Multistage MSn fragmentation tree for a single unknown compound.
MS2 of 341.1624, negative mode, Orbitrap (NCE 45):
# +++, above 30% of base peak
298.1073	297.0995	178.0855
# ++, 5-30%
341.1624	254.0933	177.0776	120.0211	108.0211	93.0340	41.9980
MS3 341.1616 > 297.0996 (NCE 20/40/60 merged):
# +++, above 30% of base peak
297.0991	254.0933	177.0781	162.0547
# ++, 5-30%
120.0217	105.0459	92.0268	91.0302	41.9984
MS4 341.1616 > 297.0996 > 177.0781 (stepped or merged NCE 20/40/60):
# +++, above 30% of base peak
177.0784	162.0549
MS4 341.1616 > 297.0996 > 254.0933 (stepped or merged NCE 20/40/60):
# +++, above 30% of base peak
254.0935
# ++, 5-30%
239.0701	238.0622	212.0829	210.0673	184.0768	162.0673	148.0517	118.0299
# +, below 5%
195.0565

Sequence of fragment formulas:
C18H21N4O3- -(C3H8)-> C15H13N4O3- -(C7H4O2)-> C8H9N4O-
C18H21N4O3- -(C3H8)-> C15H13N4O3- -(CHNO)-> C14H12N3O2-
Which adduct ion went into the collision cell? [M-H]-. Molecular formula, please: C18H22N4O3. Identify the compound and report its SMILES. CC(C)Oc1ccc(C(=O)Nc2nn(C)c3c2C(C)CC(=O)N3)cc1.
